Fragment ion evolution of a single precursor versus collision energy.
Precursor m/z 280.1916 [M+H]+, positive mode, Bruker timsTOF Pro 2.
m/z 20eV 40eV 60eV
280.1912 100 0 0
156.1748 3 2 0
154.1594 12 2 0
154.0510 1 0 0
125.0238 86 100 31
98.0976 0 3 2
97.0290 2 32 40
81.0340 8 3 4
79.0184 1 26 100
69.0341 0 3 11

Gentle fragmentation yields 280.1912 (C16H26NO3+) as the main ion, while stronger fragmentation makes 79.0184 (C5H3O+) the main ion.
FRAGMENTS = 154.1594 C10H20N+, 125.0238 C6H5O3+, 97.0290 C5H5O2+, 79.0184 C5H3O+, 69.0341 C4H5O+
FORMULA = C16H25NO3
SMILES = CC(C)CC1CCCCCN1Cc1ccc(C(=O)O)o1
